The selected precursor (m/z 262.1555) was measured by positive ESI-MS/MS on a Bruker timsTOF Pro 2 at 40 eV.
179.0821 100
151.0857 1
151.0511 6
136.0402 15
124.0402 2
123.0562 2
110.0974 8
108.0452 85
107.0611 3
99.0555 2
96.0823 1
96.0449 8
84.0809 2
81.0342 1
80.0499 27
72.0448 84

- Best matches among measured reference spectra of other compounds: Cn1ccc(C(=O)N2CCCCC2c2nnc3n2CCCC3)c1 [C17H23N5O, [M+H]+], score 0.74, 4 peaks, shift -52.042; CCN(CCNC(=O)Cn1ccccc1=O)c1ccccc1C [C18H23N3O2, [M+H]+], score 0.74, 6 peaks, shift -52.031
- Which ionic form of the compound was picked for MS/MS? [M+H]+
- What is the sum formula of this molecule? C14H19N3O2
- Which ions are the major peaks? 179.0821 C9H11N2O2+; 151.0511 C7H7N2O2+; 136.0402 C7H6NO2+; 110.0974 C7H12N+; 108.0452 C6H6NO+; 96.0449 C5H6NO+; 80.0499 C5H6N+; 72.0448 C3H6NO+
- Interpret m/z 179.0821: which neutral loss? C5H9N
- Structure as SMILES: O=C(NCCN1CC=CCC1)c1cc(C2CC2)no1
